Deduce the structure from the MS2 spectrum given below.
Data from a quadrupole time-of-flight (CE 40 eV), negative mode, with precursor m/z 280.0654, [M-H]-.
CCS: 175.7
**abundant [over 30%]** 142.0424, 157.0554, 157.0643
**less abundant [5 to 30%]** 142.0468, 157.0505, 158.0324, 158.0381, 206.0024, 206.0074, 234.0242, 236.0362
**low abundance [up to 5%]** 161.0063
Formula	C13H15NO4S
Smiles	COc1ccc2cc(S(=O)(=O)NCCO)ccc2c1
Name	N-(2-hydroxyethyl)-6-methoxynaphthalene-2-sulfonamide
